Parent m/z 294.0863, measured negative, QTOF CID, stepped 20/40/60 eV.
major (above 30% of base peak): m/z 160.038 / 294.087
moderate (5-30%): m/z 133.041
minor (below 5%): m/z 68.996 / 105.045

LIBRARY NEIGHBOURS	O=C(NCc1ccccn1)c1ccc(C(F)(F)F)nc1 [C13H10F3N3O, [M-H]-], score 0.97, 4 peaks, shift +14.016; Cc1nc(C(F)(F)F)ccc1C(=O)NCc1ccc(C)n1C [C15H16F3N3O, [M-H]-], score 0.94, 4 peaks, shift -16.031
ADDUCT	[M-H]-
FORMULA	C14H12F3N3O
PRECURSOR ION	C14H11F3N3O-
FRAGMENTS	160.038 C7H5F3N-, 133.041 C7H5N2O-, 68.996 CF3-
SMILES	Cc1nc(C(F)(F)F)ccc1C(=O)NCc1ccccn1
